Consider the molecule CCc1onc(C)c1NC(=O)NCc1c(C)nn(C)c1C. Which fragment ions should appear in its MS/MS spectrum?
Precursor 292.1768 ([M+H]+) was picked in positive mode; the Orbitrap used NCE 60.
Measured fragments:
INTENSE [above 30% of base peak]: 123.091. MODERATE [5-30%]: 166.098 56.013 111.091 56.049 109.076. FAINT [below 5%]: 91.054 82.065 55.054.
